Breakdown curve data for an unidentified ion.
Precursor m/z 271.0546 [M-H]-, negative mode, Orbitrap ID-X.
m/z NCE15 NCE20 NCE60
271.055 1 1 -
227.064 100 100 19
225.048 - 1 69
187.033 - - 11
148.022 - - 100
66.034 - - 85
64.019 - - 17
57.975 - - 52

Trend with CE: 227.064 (C13H11N2S-) dominant early, 148.022 (C8H6NS-) dominant late.
Assigned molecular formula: C14H12N2O2S. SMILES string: Cc1cc(C)c2c(-n3cccc3)c(C(=O)O)sc2n1.
